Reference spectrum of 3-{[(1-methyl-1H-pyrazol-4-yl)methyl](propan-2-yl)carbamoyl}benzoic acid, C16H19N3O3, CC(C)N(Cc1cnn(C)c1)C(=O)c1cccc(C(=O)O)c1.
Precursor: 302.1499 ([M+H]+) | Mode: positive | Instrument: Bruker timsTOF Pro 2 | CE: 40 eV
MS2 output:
LARGE, > 30 %: 95.0613 [C5H7N2+], 133.0291 [C8H5O2+], 149.0245 [C8H5O3+]
MEDIUM, 5–30 %: 105.0346 [C7H5O+], 109.0406, 121.0293 [C7H5O2+], 185.0717, 213.0671
SMALL, ≤ 5 %: 77.0393 [C6H5+], 148.0400 [C8H6NO2+]
